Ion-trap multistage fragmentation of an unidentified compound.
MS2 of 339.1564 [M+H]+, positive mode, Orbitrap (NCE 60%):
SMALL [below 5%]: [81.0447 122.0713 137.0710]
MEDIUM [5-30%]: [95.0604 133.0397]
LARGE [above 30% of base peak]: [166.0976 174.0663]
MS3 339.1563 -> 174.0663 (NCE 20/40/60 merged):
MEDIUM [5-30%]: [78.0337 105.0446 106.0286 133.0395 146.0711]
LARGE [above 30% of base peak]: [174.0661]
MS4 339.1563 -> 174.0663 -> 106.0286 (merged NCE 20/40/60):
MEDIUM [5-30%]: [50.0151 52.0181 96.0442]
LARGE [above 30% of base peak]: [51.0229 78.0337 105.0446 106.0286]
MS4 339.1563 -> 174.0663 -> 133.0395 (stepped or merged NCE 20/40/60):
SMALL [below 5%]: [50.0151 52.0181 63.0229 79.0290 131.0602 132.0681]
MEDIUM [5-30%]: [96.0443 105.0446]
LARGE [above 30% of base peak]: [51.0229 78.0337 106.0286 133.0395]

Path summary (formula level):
C17H19N6O2+ -(C8H11N3O)-> C9H8N3O+ -(C2H3N)-> C7H5N2O+
Which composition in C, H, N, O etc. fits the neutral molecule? C17H18N6O2
Proposed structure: Cc1nc2ccc(NC(=O)c3cc(N4CCOCC4)ncn3)cc2[nH]1
